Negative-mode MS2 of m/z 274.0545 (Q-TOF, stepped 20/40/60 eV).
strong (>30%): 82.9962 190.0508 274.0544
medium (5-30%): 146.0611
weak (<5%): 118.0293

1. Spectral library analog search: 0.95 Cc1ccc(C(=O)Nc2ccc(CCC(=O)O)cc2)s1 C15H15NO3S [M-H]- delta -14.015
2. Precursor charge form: [M-H]-
3. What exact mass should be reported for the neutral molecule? 275.0616
4. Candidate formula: C14H13NO3S
5. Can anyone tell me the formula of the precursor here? C14H12NO3S-
6. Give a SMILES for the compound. O=C(O)CCc1ccc(NC(=O)c2cccs2)cc1
